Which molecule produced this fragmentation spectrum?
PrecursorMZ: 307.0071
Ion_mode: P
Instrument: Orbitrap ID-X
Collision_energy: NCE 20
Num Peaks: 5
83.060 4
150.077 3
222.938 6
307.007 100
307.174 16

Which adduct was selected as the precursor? [M+H]+. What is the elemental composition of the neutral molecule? C11H12Cl2N2O2S. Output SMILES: CC1=NCCN1S(=O)(=O)c1cc(C)c(Cl)cc1Cl. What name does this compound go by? 1-[(2,4-dichloro-5-methylphenyl)sulfonyl]-2-methyl-4,5-dihydro-1H-imidazole.
